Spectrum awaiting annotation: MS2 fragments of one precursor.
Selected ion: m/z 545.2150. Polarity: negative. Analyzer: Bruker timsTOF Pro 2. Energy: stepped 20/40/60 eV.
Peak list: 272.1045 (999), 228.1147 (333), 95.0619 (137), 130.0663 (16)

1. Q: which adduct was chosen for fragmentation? [2M-H]-
2. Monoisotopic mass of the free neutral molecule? 273.1113
3. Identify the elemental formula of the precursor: C28H29N6O6-
4. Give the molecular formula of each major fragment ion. 272.1045 C14H14N3O3-; 228.1147 C13H14N3O-; 95.0619 C5H7N2-
5. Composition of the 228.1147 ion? C13H14N3O-
6. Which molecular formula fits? C14H15N3O3
7. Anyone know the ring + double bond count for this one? 9
8. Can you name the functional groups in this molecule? carboxylic acid; amide; benzene ring; pyrazole
9. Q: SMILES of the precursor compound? OC(=O)c1cc(NC(=O)c2cc(CC)[nH]n2)ccc1C
